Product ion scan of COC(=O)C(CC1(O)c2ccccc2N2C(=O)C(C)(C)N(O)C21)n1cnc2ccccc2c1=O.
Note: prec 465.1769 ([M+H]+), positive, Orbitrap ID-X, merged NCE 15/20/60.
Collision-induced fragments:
**>30%** 255.113 [C15H15N2O2+]; 397.130 [C23H17N4O3+]
**5-30%** 69.033 [C4H5O+]; 154.065 [C11H8N+]; 185.071 [C11H9N2O+]; 185.108 [C12H13N2+]; 195.092 [C13H11N2+]; 196.100 [C13H12N2+]; 213.103 [C13H13N2O+]; 223.087 [C14H11N2O+]; 283.108 [C16H15N2O3+]; 284.116; 286.098 [C18H12N3O+]; 301.119 [C16H17N2O4+]; 341.103 [C20H13N4O2+]; 429.156 [C24H21N4O4+]
